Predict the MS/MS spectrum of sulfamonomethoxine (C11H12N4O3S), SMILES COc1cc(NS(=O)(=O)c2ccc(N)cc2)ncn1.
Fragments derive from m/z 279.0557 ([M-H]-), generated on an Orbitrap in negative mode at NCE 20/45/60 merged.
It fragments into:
65.0140 <54> C3HN2- / 66.0092 <254> / 107.0120 <23> C4HN3O- / 109.0276 <51> C4H3N3O- / 122.0353 <158> C5H4N3O- / 124.0509 <91> C5H6N3O- / 132.0560 <208> / 158.0716 <30> / 183.0666 <49> / 199.0617 <24> / 215.0930 <34> / 279.0548 <999> C11H11N4O3S-
